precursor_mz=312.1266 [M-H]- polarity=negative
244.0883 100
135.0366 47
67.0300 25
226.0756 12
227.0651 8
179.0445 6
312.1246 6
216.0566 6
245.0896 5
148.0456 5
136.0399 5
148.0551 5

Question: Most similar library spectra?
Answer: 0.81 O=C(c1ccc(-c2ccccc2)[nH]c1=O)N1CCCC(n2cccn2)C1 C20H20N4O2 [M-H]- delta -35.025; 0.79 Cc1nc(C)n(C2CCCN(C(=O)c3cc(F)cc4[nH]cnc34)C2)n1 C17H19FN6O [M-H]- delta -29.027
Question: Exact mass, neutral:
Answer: 313.1339
Question: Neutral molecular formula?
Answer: C16H16FN5O
Question: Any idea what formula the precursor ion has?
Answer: C16H15FN5O-
Question: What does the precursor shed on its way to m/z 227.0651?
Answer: C3H7N3
Question: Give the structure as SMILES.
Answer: O=C(c1cc(F)cc2[nH]cnc12)N1CCCC(n2ccnc2)C1
Question: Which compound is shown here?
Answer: 6-fluoro-4-[3-(1H-imidazol-1-yl)piperidine-1-carbonyl]-1H-1,3-benzodiazole
Question: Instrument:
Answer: Bruker timsTOF Pro 2
Question: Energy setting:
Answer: 40 eV
Question: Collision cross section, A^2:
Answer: 170.1
